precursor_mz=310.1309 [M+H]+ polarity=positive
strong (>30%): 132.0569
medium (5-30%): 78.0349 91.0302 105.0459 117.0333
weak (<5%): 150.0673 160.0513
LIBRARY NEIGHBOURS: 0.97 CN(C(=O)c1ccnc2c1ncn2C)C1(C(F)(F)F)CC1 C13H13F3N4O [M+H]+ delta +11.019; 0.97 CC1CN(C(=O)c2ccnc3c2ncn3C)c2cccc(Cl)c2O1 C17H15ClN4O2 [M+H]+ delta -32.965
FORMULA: C16H15N5O2
GROUPS: amide; pyridine; imidazole
SMILES: CC1CN(C(=O)c2ccnc3c2ncn3C)c2cccnc2O1
INSTRUMENT: Bruker timsTOF Pro 2
COLLISION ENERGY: 60 eV
CCS: 168.9
